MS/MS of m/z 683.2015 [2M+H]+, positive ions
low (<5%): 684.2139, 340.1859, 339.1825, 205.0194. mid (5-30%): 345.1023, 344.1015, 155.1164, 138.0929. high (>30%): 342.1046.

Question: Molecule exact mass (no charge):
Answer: 341.0965
Question: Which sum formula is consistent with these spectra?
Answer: C15H20ClN3O2S
Question: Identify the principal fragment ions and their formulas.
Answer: 155.1164 C8H15N2O+, 138.0929 C8H12NO+
Question: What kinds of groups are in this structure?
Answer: lactam, urea, thiophene, aryl chloride
Question: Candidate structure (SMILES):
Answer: O=C1CC2(NC(=O)NCCc3ccc(Cl)s3)CCCCC2N1
Question: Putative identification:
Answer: rac-1-[(3aR,7aS)-2-oxo-octahydro-1H-indol-3a-yl]-3-[2-(5-chlorothiophen-2-yl)ethyl]urea
Question: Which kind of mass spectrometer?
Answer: Bruker timsTOF Pro 2
Question: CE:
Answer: 20 eV
Question: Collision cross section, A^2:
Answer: 238.4
